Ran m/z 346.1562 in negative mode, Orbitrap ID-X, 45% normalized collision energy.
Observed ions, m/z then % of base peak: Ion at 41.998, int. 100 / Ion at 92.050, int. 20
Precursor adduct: [M-H]-. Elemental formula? C21H21N3O2. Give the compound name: 6-methyl-N-{3-[(naphthalen-1-ylcarbonyl)amino]propyl}pyridine-3-carboxamide. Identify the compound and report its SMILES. c1ccc(C(=O)NCCCNC(=O)c2ccc(C)nc2)c2ccccc12.
